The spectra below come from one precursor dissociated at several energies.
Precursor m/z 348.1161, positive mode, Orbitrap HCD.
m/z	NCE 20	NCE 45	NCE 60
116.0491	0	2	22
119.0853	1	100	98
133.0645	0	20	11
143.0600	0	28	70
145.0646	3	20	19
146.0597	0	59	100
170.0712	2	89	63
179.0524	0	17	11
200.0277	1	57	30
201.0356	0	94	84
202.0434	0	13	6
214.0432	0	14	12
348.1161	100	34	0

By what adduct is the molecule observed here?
[M+H]+
Which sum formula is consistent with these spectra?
C20H17N3OS
Elucidated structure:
Cc1ccc(C(=O)CSc2nnc3ccc4ccccc4n23)cc1C
